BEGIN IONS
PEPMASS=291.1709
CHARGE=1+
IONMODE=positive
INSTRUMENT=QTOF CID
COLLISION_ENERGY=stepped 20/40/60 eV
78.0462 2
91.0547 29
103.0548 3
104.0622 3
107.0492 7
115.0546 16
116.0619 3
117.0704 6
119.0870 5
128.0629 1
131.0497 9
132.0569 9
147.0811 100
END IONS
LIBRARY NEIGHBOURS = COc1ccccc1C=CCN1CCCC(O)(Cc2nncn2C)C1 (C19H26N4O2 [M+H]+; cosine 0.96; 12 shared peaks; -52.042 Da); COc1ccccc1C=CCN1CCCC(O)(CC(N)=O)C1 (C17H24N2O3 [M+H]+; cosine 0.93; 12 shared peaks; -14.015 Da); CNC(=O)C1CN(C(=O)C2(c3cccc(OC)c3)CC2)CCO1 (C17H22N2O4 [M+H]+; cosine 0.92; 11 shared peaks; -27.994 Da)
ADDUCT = [M+H]+
NEUTRAL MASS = 290.1630
CANDIDATE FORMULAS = C16H22N2O3 (+2.0 ppm), C15H27ClO3 (-4.3 ppm), C16H22F4 (-7.4 ppm), C16H25ClF2 (+8.1 ppm); 14 CHNOPSFCl formulas within 10 ppm
FORMULA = C16H22N2O3
FRAGMENTS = 147.0811 C10H11O+; 115.0546 C9H7+; 91.0547 C7H7+
DIAGNOSTIC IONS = 91.0547 = benzyl/tropylium
RDBE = 7
SMILES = COc1ccccc1C=CCN1CCOC(C)C1C(N)=O
NAME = (2R,3S)-4-[3-(2-methoxyphenyl)prop-2-en-1-yl]-2-methylmorpholine-3-carboxamide
